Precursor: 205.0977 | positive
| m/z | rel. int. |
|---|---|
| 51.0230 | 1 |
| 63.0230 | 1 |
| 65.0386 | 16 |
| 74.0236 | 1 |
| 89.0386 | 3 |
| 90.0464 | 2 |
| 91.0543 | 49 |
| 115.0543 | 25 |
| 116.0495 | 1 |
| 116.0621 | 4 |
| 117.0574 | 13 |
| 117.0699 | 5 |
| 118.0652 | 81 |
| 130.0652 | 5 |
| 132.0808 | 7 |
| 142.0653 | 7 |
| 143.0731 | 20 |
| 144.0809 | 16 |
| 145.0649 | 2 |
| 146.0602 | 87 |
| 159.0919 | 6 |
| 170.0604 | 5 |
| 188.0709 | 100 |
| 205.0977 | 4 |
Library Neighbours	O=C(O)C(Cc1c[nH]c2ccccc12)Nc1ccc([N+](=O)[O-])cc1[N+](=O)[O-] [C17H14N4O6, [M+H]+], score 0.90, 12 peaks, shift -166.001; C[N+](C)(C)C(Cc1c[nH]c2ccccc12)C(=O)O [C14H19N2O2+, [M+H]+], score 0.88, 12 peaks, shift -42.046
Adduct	[M+H]+
Neutral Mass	204.0899
Formula	C11H12N2O2
Neutral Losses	H3N (ammonia) to 188.0709
Groups	carboxylic acid, primary amine, benzene ring, indole
Name	tryptophan
Smiles	NC(Cc1c[nH]c2ccccc12)C(=O)O
Instrument	Orbitrap ID-X, MSn scans merged into one pseudo-MS2
Collision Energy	NCE 15/20/40/60 merged
